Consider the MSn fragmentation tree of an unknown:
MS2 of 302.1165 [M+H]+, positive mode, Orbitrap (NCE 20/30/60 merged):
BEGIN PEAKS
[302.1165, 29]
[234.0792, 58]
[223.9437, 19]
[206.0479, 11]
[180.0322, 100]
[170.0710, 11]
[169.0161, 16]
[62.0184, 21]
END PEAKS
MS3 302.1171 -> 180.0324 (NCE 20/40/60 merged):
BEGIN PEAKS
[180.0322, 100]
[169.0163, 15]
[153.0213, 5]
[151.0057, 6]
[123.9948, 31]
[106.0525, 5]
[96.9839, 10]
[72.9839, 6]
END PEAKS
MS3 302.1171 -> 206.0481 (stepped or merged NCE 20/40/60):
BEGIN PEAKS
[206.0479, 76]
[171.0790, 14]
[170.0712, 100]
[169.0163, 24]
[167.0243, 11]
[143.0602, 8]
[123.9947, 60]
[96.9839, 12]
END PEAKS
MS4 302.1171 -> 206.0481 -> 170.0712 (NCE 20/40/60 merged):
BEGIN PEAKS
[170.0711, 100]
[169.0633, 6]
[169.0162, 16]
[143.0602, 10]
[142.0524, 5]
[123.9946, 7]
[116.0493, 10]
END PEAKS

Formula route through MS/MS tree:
C15H17ClN5+ -(C7H10N2)-> C8H7ClN3+
C15H17ClN5+ -(C5H8N2)-> C10H9ClN3+ -(ClH)-> C10H8N3+
Question: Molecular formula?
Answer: C15H16ClN5
Question: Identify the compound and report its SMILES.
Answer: Cc1nc(N2CCC(n3ccnc3)CC2)c(Cl)cc1C#N
